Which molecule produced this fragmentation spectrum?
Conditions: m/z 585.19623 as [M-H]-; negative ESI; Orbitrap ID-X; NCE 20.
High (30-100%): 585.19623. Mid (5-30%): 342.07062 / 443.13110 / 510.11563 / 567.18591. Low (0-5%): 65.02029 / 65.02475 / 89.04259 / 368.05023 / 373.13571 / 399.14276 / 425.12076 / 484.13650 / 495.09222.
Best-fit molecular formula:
C34H35ClN2O3S
Which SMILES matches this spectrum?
c1c(OCc2ccc3ccccc3n2)ccc2c1c(SC(C)(C)C)c(CC(C)(C)C(=O)O)n2Cc1ccc(Cl)cc1
Record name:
Quiflapon
